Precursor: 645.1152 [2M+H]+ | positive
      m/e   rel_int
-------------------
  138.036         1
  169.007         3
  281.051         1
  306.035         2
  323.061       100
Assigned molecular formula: C13H11FN4O3S. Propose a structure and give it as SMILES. C(C)(=O)Nc1nc(C(=O)Nc2ccc(F)c(C(N)=O)c2)cs1. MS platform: Bruker timsTOF Pro 2. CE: 20 eV. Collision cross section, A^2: 232.8.
